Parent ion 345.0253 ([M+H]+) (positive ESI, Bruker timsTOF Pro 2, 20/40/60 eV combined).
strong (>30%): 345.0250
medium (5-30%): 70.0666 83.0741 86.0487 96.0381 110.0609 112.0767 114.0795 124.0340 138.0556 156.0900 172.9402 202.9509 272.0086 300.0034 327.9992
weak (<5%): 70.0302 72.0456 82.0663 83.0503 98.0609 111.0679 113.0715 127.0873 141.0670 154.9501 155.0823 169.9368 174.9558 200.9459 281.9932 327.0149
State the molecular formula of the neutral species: C13H14BrFN2O3
Inferred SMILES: NC(=O)C1CCN(C(=O)COc2ccc(Br)cc2F)C1
